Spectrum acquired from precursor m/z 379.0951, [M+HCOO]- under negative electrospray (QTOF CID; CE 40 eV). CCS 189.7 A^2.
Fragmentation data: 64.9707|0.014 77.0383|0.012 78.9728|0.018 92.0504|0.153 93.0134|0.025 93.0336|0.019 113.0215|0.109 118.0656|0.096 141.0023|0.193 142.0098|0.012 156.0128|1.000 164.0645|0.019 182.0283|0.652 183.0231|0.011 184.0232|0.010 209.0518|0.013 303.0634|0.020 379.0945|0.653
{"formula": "C16H18N2O4S", "name": "N-(4-methanesulfonamidophenyl)-3-methoxy-4-methylbenzamide", "smiles": "c1(C)ccc(C(=O)Nc2ccc(NS(C)(=O)=O)cc2)cc1OC"}
